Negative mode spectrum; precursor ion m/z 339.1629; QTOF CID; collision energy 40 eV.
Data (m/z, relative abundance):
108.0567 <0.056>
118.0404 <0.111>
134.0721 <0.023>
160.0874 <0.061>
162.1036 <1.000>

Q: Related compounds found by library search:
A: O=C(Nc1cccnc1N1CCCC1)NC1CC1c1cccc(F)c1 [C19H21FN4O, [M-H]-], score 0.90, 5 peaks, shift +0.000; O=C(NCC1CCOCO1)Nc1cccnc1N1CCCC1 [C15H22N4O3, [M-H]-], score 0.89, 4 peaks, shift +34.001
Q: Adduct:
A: [M-H]-
Q: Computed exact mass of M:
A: 340.1699
Q: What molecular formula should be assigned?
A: C19H21FN4O
Q: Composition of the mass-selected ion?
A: C19H20FN4O-
Q: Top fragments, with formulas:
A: 162.1036 C9H12N3-; 160.0874 C9H10N3-; 118.0404 C6H4N3-; 108.0567 C5H6N3-
Q: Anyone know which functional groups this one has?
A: urea; benzene ring; pyridine; pyrrolidine; aryl fluoride
Q: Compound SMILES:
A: O=C(Nc1cccnc1N1CCCC1)NC1CCc2cc(F)ccc21
